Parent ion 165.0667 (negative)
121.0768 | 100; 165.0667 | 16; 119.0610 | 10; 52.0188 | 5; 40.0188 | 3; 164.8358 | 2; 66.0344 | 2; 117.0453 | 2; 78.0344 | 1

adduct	[M-H]-
neutral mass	166.0742
candidate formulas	C8H10N2O2 (-1.5 ppm)
formula	C8H10N2O2
fragments	121.0768 C7H9N2-, 119.0610 C7H7N2-
rdbe	5
smiles	O=C(O)c1n[nH]c2c1CCCC2
instrument	Orbitrap ID-X
collision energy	stepped or merged NCE 20/30/60
